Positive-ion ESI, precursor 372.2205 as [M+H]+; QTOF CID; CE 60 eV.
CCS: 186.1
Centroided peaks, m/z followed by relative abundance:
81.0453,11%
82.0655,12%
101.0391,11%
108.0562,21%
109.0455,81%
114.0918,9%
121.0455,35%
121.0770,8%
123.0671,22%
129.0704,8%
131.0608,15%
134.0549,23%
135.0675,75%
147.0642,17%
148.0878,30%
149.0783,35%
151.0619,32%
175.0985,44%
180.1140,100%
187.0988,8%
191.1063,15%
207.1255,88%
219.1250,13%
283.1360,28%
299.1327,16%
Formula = C20H26FN5O
Smiles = COC1CC(CN)N(c2cc(NCC3(c4cccc(F)c4)CC3)ncn2)C1
